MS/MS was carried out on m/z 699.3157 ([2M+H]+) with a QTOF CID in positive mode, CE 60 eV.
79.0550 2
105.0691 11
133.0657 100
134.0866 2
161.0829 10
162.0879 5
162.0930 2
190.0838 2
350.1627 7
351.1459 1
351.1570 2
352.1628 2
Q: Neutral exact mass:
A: 349.1539
Q: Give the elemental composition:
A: C19H19N5O2
Q: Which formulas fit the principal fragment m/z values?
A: 161.0829 C8H9N4+, 133.0657 C9H9O+, 105.0691 C8H9+
Q: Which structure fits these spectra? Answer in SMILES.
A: Cc1cc(C)cc(C(=O)NCC(=O)Nc2cccc(-n3cnnc3)c2)c1
